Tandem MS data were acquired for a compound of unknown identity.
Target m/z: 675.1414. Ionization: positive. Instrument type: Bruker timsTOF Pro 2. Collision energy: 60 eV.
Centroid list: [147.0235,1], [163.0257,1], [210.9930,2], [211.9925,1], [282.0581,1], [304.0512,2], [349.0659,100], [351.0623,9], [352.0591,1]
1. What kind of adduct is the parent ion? [2M+Na]+
2. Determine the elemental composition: C14H18N2O3S2
3. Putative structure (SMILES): Cc1sc2ccccc2c1S(=O)(=O)NC(C(N)=O)C(C)C
